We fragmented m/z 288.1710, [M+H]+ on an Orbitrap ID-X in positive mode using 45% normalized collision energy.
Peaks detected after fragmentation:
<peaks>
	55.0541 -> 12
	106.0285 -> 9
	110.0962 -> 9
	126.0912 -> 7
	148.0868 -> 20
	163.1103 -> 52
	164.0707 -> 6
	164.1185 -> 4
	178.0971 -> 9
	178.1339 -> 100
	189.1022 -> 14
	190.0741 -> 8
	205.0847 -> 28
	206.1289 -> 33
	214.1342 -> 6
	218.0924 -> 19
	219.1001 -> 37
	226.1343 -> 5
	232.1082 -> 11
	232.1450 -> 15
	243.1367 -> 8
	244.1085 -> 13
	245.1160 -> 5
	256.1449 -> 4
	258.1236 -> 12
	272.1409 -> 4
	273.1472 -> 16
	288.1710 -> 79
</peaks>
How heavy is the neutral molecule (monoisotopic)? 287.1634. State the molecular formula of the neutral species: C16H21N3O2. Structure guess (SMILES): COc1ccc(-c2nnc3n2CCCCCC3)c(OC)c1.
